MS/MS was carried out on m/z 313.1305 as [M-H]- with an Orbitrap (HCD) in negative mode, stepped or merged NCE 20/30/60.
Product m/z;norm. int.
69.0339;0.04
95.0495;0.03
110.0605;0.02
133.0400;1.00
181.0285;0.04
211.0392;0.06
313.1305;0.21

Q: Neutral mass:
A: 314.1379
Q: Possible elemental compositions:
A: C16H18N4O3 (-0.4 ppm), C11H21F3N4OS (-3.3 ppm), C11H27ClN4S2 (+3.9 ppm), C13H24F2O4S (+4.6 ppm); 21 CHNOPSFCl formulas within 5 ppm
Q: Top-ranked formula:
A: C16H18N4O3
Q: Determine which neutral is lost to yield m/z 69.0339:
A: C12H12N4O2
Q: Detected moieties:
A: amide, furan, pyrazole
Q: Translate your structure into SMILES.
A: Cc1noc(C)c1CC(=O)NCCn1cc(-c2ccoc2)cn1
